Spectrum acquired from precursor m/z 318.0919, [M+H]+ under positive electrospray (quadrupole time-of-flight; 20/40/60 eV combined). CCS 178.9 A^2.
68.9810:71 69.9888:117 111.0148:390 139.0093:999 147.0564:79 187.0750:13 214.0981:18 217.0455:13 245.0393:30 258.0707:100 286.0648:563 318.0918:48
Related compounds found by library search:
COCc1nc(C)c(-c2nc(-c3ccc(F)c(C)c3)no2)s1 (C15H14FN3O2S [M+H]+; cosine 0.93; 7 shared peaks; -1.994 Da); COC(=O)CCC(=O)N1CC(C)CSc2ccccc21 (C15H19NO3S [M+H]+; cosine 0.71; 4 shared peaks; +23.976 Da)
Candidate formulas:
C9H21Cl2N5OS (+0.7 ppm), C15H15N3O3S (+3.8 ppm), C9H18Cl2FN5O2 (+7.8 ppm), C8H18ClFN5O3P (+8.3 ppm); 62 CHNOPSFCl formulas within 10 ppm
Assigned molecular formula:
C15H15N3O3S
Precursor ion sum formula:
C15H16N3O3S+
Product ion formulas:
286.0648 C14H12N3O2S+; 258.0707 C13H12N3OS+; 147.0564 C8H7N2O+; 111.0148 C5H5NS+
Detected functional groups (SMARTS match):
methoxy, benzene ring, thiazole
Propose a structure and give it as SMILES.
COCc1nc(C)c(-c2nc(-c3ccc(OC)cc3)no2)s1
